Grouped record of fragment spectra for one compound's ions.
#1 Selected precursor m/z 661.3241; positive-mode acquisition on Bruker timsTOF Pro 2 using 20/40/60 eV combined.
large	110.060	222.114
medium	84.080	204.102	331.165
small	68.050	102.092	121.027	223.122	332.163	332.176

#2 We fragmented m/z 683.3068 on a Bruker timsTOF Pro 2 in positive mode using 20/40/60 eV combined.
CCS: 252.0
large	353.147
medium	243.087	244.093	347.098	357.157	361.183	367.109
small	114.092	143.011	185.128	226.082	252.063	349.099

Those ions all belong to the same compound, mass 330.1584 from 661.3241 as [2M+H]+, 330.1588 from 683.3068 as [2M+Na]+.
1. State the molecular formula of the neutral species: C18H22N2O4
2. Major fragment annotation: from the [2M+Na]+ precursor, 353.147 C18H22N2NaO4+, 114.092 C6H12NO+
3. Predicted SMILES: Cc1noc(C)c1COc1ccccc1C(=O)N1CCC(C)(O)C1
